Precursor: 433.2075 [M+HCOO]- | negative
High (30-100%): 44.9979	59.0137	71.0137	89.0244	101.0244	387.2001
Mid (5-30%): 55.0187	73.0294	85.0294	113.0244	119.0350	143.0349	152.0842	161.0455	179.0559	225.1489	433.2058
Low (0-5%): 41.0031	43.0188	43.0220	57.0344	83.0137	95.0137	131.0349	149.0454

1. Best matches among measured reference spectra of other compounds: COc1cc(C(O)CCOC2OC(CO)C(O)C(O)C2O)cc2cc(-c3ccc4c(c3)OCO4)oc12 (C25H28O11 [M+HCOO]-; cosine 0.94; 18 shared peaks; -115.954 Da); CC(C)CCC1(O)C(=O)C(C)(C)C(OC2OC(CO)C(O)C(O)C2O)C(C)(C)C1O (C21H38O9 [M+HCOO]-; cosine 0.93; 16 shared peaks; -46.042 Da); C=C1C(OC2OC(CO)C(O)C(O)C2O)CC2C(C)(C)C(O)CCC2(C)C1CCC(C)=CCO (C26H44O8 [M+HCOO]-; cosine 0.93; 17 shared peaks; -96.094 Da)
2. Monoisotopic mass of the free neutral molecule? 388.2097
3. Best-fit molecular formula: C19H32O8
4. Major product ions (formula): 161.0455 C6H9O5-; 119.0350 C4H7O4-; 113.0244 C5H5O3-; 101.0244 C4H5O3-; 89.0244 C3H5O3-; 71.0137 C3H3O2-; 59.0137 C2H3O2-; 44.9979 CHO2-
5. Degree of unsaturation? 4
6. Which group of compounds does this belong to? Lipids and lipid-like molecules > Fatty Acyls > Fatty acyl glycosides
7. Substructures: ketone, alcohol, glycoside
8. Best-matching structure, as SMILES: CC1=CC(=O)CC(C)(C)C1(O)CCC(C)OC1OC(CO)C(O)C(O)C1O
9. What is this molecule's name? icariside B5
10. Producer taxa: Sarcandra glabra, Camellia sinensis
11. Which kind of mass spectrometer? Orbitrap ID-X, MSn scans merged into one pseudo-MS2
12. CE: NCE 15/20/40/60 merged
